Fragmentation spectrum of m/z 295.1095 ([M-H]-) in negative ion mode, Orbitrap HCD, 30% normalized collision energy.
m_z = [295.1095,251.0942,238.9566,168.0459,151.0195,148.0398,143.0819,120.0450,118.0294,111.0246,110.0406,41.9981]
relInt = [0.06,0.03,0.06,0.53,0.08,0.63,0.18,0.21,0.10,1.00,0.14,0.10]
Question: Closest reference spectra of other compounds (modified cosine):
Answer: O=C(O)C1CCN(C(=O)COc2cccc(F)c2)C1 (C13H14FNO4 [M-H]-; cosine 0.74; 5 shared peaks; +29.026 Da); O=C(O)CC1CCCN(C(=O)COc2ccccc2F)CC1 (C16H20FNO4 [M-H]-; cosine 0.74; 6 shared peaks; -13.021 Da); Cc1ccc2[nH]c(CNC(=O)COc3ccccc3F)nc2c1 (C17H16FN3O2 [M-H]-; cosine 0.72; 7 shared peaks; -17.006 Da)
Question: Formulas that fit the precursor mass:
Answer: C10H22ClN4O2P (-0.4 ppm), C9H18ClFN6O2 (+1.3 ppm), C14H17FN2O4 (-1.5 ppm), C15H18F2N2S (+3.0 ppm), C13H20F3O2P (+5.0 ppm); 16 CHNOPSFCl formulas within 5 ppm
Question: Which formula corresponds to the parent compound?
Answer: C14H17FN2O4
Question: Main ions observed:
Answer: 148.0398 C8H6NO2-; 143.0819 C6H11N2O2-; 120.0450 C7H6NO-; 111.0246 C6H4FO-; 41.9981 CNO-
Question: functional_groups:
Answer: amide, alcohol, benzene ring, piperidine, aryl fluoride
Question: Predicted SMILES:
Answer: O=C(N)C1(O)CCN(C(=O)COc2ccccc2F)CC1
